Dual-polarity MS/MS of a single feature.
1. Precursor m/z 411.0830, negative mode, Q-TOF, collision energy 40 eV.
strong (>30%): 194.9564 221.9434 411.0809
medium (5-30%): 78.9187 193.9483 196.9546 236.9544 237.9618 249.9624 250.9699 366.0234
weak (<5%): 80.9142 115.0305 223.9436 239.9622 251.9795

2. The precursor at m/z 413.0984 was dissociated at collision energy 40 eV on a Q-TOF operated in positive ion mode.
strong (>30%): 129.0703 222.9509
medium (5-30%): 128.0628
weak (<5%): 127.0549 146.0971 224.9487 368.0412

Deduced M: 412.0903 from 411.0830 as [M-H]-, 412.0911 from 413.0984 as [M+H]+.
formula: C20H21BrN4O
fragments: from the [M-H]- precursor, 366.0234 C18H13BrN3O-; 250.9699 C9H6BrN3O-; 237.9618 C8H5BrN3O-; 221.9434 C8H3BrN2O-; 194.9564 C7H4BrN2-
smiles: CN(C)C1(CNC(=O)c2c[nH]c3ncc(Br)cc23)Cc2ccccc2C1
